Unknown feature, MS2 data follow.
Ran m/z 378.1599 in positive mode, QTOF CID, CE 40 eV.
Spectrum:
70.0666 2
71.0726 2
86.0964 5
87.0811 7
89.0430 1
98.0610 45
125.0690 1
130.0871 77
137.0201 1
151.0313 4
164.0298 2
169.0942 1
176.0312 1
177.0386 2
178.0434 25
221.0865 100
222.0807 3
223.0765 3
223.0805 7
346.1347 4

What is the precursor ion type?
[M+H]+
Molecular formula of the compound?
C17H23N5O3S
Compound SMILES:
COC(=O)NC(C(=O)N1CCN(c2nc3cccnc3s2)CC1)C(C)C
